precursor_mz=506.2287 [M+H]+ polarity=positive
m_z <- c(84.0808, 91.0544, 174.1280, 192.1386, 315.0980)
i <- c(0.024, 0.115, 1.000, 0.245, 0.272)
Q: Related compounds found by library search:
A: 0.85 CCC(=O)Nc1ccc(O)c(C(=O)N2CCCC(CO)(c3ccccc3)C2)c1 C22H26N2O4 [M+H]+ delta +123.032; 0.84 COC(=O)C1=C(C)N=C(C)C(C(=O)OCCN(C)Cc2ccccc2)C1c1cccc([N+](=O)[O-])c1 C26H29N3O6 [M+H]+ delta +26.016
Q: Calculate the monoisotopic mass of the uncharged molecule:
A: 505.2213
Q: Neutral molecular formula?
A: C28H31N3O6
Q: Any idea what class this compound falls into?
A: Organoheterocyclic compounds > Piperidines > Benzylpiperidines
Q: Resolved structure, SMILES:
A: COC(=O)C1=C(C)NC(C)=C(C(=O)OC2CCCN(Cc3ccccc3)C2)C1c1cccc([N+](=O)[O-])c1
Q: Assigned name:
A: Benidipine
Q: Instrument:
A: Orbitrap ID-X
Q: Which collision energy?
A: NCE 30
